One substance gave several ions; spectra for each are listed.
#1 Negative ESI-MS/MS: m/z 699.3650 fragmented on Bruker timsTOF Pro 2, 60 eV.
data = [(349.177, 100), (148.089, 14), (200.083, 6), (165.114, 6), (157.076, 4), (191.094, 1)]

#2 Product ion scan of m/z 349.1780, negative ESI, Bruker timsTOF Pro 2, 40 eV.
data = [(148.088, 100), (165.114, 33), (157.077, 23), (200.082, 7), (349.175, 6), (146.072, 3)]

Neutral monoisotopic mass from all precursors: 350.1861 from 699.3650 as [2M-H]-, 350.1853 from 349.1780 as [M-H]-.
FORMULA	C19H22N6O
FRAGMENTS	from the [2M-H]- precursor, 349.177 C19H21N6O-, 200.083 C11H10N3O-, 165.114 C8H13N4-, 157.076 C10H9N2-, 148.089 C8H10N3-
SMILES	Cc1nc(C2CCCCN2C(=O)c2cnn(Cc3ccccc3)c2)n[nH]1
